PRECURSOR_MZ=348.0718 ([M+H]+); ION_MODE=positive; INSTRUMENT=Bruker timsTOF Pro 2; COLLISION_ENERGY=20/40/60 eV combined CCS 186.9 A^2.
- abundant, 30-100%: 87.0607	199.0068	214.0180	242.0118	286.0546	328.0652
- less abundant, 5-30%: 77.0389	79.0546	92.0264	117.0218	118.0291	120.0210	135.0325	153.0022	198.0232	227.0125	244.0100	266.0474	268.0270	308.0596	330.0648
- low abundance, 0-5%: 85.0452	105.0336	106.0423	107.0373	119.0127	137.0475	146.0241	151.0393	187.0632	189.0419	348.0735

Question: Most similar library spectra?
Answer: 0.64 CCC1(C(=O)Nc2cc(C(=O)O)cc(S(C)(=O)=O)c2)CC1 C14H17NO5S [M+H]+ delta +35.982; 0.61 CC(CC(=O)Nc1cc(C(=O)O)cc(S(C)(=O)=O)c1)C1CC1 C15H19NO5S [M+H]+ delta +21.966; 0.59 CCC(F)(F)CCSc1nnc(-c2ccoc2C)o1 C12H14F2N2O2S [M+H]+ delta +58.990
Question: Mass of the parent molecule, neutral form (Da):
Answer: 347.0639
Question: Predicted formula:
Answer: C14H15F2NO5S
Question: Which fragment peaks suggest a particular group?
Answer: 77.0389 = phenyl
Question: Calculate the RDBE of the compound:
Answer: 7
Question: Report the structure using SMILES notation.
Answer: CS(=O)(=O)c1cc(NC(=O)CC2CC(F)(F)C2)cc(C(=O)O)c1
